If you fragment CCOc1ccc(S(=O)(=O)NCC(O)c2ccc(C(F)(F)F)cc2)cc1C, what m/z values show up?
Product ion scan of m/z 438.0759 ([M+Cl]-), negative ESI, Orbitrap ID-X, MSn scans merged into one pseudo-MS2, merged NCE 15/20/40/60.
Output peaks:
strong (>30%): 155.0316 [C8H5F2O-] 175.0376 [C8H6F3O-] 402.0989 [C18H19F3NO4S-]
medium (5-30%): 145.0271 [C7H4F3-] 185.0155 199.0437 [C9H11O3S-] 214.0544 [C9H12NO3S-] 256.0649 [C11H14NO4S-]
weak (<5%): 121.0534 170.0044 198.0232 [C8H8NO3S-]
